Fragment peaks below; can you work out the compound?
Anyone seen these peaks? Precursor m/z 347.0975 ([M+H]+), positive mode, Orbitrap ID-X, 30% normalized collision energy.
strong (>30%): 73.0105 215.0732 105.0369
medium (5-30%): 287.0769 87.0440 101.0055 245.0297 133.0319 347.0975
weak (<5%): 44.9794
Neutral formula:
C16H15FN4O2S
Structural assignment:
CCC(Sc1ccc2nnc(-c3cccc(F)c3)n2n1)C(=O)OC
